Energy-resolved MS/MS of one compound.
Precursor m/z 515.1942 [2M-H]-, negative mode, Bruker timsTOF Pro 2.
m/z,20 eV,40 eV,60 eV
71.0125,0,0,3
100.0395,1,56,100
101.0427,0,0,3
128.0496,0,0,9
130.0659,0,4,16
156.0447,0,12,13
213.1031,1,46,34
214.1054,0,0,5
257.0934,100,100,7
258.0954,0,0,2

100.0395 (C4H6NO2-) becomes the base peak at high energy, while 257.0934 (C14H13N2O3-) holds that role at low energy.
Which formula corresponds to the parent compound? C14H14N2O3
Report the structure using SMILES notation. C(=O)(Cc1c[nH]c2ccccc12)N1CC(C(=O)O)C1
